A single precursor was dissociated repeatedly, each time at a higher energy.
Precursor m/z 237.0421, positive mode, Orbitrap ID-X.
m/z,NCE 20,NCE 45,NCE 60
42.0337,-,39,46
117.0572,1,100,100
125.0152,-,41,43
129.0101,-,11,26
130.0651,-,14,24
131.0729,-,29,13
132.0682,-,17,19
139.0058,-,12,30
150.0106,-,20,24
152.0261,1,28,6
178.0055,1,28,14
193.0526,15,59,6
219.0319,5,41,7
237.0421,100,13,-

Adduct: [M+H]+
Formula: C11H9ClN2O2
Smiles: Cc1nn(-c2ccc(Cl)cc2)cc1C(=O)O
